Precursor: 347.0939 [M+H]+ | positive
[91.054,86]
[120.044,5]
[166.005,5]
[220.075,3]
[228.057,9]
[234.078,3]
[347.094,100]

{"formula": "C21H15ClN2O", "fragments": "234.078 C15H10N2O+, 220.075 C15H10NO+, 91.054 C7H7+", "diagnostic_ions": "91.054 = benzyl/tropylium", "groups": "benzene ring, pyrimidine, aryl chloride", "smiles": "c1cccc2c(=O)n(-c3ccccc3Cl)c(Cc3ccccc3)nc12", "instrument": "Orbitrap ID-X", "collision_energy": "stepped or merged NCE 15/20/60"}
